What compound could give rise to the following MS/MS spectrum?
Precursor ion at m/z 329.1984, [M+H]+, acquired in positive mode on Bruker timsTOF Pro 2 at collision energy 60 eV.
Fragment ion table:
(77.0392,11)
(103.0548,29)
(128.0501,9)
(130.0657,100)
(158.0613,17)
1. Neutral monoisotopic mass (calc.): 328.1899
2. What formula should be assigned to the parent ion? C18H25N4O2+
3. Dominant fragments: 158.0613 C10H8NO+, 130.0657 C9H8N+, 128.0501 C9H6N+, 77.0392 C6H5+
4. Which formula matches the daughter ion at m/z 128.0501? C9H6N+
5. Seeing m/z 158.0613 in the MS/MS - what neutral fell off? C8H17N3O
6. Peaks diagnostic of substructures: 77.0392 = phenyl
7. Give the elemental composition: C18H24N4O2
8. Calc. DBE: 9
9. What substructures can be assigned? amide, tertiary amine, benzene ring, indole
10. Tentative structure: CNC(=O)CN1CCCN(C(=O)c2cccc3c2ccn3C)CC1
